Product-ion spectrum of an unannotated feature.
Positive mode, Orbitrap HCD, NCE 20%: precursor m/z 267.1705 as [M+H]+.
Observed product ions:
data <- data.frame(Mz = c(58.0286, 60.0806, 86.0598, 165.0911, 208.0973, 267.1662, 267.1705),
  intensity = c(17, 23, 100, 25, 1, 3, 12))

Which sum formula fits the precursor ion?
C14H23N2O3+
Composition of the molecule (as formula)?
C14H22N2O3
Structural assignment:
CCN(C)C(=O)NCCc1ccc(OC)c(OC)c1
